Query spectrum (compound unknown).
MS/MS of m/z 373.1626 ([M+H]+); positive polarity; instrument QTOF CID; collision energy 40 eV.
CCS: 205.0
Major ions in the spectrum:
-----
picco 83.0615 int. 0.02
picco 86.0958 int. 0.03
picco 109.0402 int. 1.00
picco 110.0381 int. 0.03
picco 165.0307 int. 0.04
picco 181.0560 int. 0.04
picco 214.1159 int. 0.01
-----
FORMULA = C17H20N6O4
GROUPS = amide; nitro; pyridine; piperidine; pyrazole
SMILES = Cc1ncc([N+](=O)[O-])cc1C(=O)N1CCC(NC(=O)c2cnn(C)c2)CC1
